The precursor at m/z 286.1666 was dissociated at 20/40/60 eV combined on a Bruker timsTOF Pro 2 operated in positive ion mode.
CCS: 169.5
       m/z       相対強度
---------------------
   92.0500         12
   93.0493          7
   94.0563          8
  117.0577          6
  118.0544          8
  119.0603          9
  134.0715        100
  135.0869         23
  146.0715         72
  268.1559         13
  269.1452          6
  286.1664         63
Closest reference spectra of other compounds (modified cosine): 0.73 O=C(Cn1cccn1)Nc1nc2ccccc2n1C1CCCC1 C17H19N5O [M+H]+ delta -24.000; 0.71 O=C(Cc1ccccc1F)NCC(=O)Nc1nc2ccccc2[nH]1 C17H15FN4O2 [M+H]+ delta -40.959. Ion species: [M+H]+. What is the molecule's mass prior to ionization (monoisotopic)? 285.1590. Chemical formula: C15H19N5O. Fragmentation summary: 268.1559 C15H18N5+; 146.0715 C8H8N3+; 134.0715 C7H8N3+; 119.0603 C7H7N2+; 92.0500 C6H6N+. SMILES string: C1CC2CN(C(=O)Cn3nc(C)c4cccnc43)CC12N.
